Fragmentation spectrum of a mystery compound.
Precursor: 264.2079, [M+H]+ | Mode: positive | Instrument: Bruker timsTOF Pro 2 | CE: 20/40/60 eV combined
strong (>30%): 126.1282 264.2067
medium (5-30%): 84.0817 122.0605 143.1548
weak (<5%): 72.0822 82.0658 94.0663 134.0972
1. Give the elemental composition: C15H25N3O
2. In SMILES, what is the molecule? Cc1ccc(O)c(CNC2CCN(C(C)C)CC2)n1
